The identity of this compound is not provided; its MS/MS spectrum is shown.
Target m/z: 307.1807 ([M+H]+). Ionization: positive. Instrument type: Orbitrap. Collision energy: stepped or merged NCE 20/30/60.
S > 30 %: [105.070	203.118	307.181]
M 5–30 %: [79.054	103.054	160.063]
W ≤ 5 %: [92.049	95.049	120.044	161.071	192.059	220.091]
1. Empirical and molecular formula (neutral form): C20H22N2O
2. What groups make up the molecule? benzene ring; pyrimidine
3. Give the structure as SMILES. O=c1c2ccccc2nc(CCCC)n1CCc1ccccc1
4. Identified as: 2-butyl-3-(2-phenylethyl)-4(3H)-quinazolinone
